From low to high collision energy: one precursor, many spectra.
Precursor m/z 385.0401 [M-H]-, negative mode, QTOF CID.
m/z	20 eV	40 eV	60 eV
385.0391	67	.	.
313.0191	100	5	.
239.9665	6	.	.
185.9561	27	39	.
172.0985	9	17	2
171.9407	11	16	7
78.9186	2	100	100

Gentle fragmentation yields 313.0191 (C12H14BrN2O3-) as the main ion, while stronger fragmentation makes 78.9186 (Br-) the main ion.
fragments: 313.0191 C12H14BrN2O3-, 185.9561 C6H5BrNO-, 172.0985 C8H14NO3-, 171.9407 C5H3BrNO-, 78.9186 Br-
formula: C15H19BrN2O5
smiles: O=C(O)CCN(CC1CCCO1)C(=O)Cn1cc(Br)ccc1=O
